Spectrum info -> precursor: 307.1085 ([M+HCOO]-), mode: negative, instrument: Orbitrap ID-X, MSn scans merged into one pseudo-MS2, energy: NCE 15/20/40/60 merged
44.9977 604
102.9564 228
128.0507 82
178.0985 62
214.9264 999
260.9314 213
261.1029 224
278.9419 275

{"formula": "C17H14N2O", "groups": "amide; benzene ring; pyridine", "smiles": "O=C(NCc1ccccc1)c1ccc2ncccc2c1", "name": "N-benzylquinoline-6-carboxamide"}
